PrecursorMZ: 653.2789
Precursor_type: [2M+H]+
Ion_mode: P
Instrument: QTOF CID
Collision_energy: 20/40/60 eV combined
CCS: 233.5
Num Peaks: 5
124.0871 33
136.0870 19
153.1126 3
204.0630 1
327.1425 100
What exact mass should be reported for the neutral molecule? 326.1354. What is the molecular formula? C15H17F3N4O. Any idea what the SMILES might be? Cn1c(CNC(CO)c2cc(F)c(F)c(F)c2)nnc1C1CC1.
